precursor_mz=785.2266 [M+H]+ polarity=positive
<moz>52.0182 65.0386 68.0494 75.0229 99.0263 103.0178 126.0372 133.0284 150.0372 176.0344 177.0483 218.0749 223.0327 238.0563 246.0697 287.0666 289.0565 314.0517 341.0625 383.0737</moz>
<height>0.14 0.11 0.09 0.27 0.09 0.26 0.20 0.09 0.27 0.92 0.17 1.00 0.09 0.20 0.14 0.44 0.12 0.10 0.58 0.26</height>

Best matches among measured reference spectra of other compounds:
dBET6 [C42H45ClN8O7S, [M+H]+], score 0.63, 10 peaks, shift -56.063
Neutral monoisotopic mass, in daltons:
784.2194
What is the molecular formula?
C38H37ClN8O7S
Annotate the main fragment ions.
218.0749 C11H12N3S+, 177.0483 C9H9N2S+, 176.0344 C9H6NO3+, 103.0178 C7H3O+, 75.0229 C6H3+
How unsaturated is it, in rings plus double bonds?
24
Structure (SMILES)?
c1(C)nnc2n1-c1sc(C)c(C)c1C(c1ccc(Cl)cc1)=NC2CC(=O)NCCCCNC(=O)COc1cccc2c1C(=O)N(C1CCC(=O)NC1=O)C2=O
Putative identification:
dBET1
Which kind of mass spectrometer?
Orbitrap ID-X, MSn scans merged into one pseudo-MS2
Which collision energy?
NCE 20/40/45/60 merged
